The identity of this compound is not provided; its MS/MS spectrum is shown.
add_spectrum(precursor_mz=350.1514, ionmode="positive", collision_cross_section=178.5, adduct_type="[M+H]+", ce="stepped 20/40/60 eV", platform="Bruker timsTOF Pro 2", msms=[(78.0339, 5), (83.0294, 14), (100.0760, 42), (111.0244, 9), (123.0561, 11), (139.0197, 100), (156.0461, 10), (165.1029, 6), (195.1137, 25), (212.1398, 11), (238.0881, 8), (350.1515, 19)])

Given [M+H]+, one obtains M = 350.1514 - 1.0073 = 349.1441 Da.
60 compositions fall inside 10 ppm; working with C17H20FN3O4 (+1.0 ppm; RDBE 9).
Annotated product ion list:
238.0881 C12H13FNO3+, loss of C5H8N2O
212.1398 C10H18N3O2+, loss of C7H3FO2
156.0461 C7H7FNO2+, loss of C10H14N2O2
139.0197 C7H4FO2+, loss of C10H17N3O2
111.0244 C6H4FO+, loss of C11H17N3O3
100.0760 C5H10NO+, loss of C12H11FN2O3
83.0294 C5H4F+, loss of C12H17N3O4
The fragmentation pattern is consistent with CC(C)c1noc(C2(NC(=O)c3cccc(F)c3O)CCOCC2)n1, formula C17H20FN3O4.
